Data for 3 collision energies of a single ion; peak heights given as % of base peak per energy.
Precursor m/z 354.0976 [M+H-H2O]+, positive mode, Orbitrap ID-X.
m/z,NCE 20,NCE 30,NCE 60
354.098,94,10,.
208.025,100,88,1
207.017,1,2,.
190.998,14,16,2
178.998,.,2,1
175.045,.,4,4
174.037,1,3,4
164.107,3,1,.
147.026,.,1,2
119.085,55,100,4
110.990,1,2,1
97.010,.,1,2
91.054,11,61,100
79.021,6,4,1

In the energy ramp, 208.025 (C10H10NS2+) starts as the base peak and 91.054 (C7H7+) ends as it.
Fragments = 208.025 C10H10NS2+; 190.998 C10H7S2+; 119.085 C9H11+; 91.054 C7H7+
Formula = C20H21NO2S2
Smiles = N(Cc1ccc(C(O)c2ccsc2)s1)C(=O)C(CC)c1ccccc1
